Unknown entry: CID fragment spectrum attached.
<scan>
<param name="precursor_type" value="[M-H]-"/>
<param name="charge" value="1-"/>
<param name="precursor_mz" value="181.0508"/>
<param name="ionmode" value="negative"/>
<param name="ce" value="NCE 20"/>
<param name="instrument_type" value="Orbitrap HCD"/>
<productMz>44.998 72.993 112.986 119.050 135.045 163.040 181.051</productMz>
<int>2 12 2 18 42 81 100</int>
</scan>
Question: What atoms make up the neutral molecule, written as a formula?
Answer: C9H10O4
Question: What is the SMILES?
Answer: O=C(O)C(O)Cc1ccc(O)cc1
Question: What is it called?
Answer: (+-)-3-(4-Hydroxyphenyl)lactic acid
